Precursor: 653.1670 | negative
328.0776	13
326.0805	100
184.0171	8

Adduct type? [2M-H]-. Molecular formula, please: C15H18ClNO5. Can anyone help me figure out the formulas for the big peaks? 326.0805 C15H17ClNO5-, 184.0171 C8H7ClNO2-. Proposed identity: 2-[4-(2-chloro-4-methoxybenzamido)oxan-4-yl]acetic acid. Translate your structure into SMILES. COc1ccc(C(=O)NC2(CC(=O)O)CCOCC2)c(Cl)c1. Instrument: Bruker timsTOF Pro 2. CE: 40 eV. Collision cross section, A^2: 235.7.
